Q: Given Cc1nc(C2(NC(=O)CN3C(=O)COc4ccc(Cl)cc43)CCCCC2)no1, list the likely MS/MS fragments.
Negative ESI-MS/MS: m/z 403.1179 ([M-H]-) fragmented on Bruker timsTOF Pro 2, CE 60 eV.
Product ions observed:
- s above 30% of base peak: 154.006 83.025
- m 5-30%: 182.001 179.985 162.105 134.072
- w below 5%: 164.084 151.990
Collision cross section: 189.2
